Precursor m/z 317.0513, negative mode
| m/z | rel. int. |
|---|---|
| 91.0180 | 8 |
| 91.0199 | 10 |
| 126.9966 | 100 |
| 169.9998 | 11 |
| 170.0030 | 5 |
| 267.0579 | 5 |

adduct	[M-H]-
formula	C13H13ClF2N2O3
precursor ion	C13H12ClF2N2O3-
groups	amide, lactam, benzene ring, aryl chloride
smiles	O=C1CCC(NC(=O)c2cc(Cl)ccc2OC(F)F)CN1
instrument	Bruker timsTOF Pro 2
collision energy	60 eV
ccs	167.4
